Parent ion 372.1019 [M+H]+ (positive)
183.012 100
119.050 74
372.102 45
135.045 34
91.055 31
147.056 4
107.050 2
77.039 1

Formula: C18H17N3O4S
Fragments: 183.012 C8H7O3S+; 119.050 C8H7O+; 91.055 C7H7+
Diagnostic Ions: 91.055 = benzyl/tropylium
Smiles: Cc1ccc(-c2nnc(NS(=O)(=O)c3ccc4c(c3)CCO4)o2)c(C)c1
Instrument: Bruker timsTOF Pro 2
Collision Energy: 20/40/60 eV combined
Ccs: 191.8
